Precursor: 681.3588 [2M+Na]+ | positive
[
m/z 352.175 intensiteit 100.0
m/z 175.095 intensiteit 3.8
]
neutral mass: 329.1852
formula: C17H23N5O2
fragments: 352.175 C17H23N5NaO2+, 175.095 C7H12N4Na+
groups: urea; benzene ring; piperidine
smiles: C(C)Oc1ccccc1CNC(=O)N1CCC(c2nnc[nH]2)CC1
instrument: Bruker timsTOF Pro 2
collision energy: stepped 20/40/60 eV
ccs: 251.2
